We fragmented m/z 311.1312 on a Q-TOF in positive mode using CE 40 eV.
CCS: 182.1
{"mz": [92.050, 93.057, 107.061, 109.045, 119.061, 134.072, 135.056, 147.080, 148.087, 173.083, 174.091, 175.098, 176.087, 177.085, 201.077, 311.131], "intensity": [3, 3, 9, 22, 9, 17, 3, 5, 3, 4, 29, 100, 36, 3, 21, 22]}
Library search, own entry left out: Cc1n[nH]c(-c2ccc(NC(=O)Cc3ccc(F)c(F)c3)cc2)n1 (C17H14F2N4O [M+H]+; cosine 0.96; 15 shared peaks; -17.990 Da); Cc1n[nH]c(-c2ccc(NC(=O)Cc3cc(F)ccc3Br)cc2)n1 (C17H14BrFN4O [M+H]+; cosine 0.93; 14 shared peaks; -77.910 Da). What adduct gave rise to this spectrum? [M+H]+. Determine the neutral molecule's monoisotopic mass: 310.1230. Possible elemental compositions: C19H19ClN2 (+0.8 ppm), C17H15FN4O (+3.0 ppm), C10H12F2N10 (+8.0 ppm); 38 CHNOPSFCl formulas within 10 ppm. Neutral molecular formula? C17H15FN4O. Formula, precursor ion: C17H16FN4O+. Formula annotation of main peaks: 201.077 C10H9N4O+; 175.098 C9H11N4+; 173.083 C9H9N4+; 109.045 C7H6F+; 92.050 C6H6N+. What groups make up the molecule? amide; benzene ring; aryl fluoride. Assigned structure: c1cc(-c2nc(C)n[nH]2)ccc1NC(=O)Cc1cccc(F)c1.
